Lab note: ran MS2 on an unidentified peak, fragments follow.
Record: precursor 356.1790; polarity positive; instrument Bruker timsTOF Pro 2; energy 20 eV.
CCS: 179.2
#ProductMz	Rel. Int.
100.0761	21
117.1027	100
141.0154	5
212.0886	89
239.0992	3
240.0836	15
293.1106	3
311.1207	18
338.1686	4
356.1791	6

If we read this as [M+H]+, the neutral should be 356.1790 - 1.0073 = 355.1717 Da.
46 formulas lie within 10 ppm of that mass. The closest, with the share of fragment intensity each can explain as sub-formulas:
C17H23F2N3O3 +2.7 ppm, 98%
C11H25N5O8 +4.0 ppm, 97%
C10H20F3N9O2 +7.1 ppm, 96%
C12H26FN5O4S +7.8 ppm, 90%
The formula C17H23F2N3O3 best accounts for the observed fragments, at +2.7 ppm and RDBE 7.
Consistent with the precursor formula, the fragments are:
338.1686 C17H22F2N3O2+, loss of water (H2O)
311.1207 C15H17F2N2O3+, loss of dimethylamine or ethylamine (C2H7N)
240.0836 C12H12F2NO2+, loss of C5H12N2O
212.0886 C11H12F2NO+, loss of C6H12N2O2
141.0154 C7H3F2O+, loss of C10H21N3O2
117.1027 C5H13N2O+, loss of C12H11F2NO2
100.0761 C5H10NO+, loss of C12H14F2N2O2
Rough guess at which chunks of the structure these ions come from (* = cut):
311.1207 *C(=O)CCNC(=O)C(NC(=O)c1c(F)cccc1F)C(C)C
240.0836 *C(=O)C(NC(=O)c1c(F)cccc1F)C(C)C
212.0886 *C(NC(=O)c1c(F)cccc1F)C(C)C
141.0154 *C(=O)c1c(F)cccc1F
Formula C17H23F2N3O3 - structure CC(C)C(NC(=O)c1c(F)cccc1F)C(=O)NCCC(=O)N(C)C.
